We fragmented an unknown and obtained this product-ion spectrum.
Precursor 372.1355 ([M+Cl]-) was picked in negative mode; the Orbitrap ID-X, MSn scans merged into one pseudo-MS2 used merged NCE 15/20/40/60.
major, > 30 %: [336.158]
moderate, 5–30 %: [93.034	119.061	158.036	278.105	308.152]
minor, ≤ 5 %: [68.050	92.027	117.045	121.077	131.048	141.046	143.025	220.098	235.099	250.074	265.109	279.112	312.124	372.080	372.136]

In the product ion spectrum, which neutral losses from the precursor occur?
ClH (hydrogen chloride) to 336.158
What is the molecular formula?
C17H19N7O
Structure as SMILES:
CCn1nnnc1-c1cccc(NC(=O)c2cnc3n2CCCC3)c1
